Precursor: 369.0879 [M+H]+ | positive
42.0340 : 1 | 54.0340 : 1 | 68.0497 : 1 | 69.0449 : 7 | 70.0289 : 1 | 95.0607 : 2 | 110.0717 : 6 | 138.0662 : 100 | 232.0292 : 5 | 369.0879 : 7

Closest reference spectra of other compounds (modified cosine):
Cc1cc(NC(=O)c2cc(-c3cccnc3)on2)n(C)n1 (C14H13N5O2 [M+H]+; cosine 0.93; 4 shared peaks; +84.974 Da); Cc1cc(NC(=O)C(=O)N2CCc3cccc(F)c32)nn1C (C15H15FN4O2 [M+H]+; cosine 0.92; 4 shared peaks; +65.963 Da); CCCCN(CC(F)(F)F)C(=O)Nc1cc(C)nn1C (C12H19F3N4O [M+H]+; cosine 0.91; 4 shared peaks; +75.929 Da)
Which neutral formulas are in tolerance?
C16H18Cl2N4O2 (-0.2 ppm), C14H22ClFN2O2S2 (+3.0 ppm), C12H24ClF2O4PS (+4.5 ppm); 81 CHNOPSFCl formulas within 5 ppm
Determine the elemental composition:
C16H18Cl2N4O2
Annotate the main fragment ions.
138.0662 C6H8N3O+, 110.0717 C5H8N3+, 69.0449 C3H5N2+
Structure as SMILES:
Cc1cc(NC(=O)N2CCOC(c3ccc(Cl)c(Cl)c3)C2)n(C)n1
MS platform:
Orbitrap ID-X
Which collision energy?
NCE 20/30/60 merged
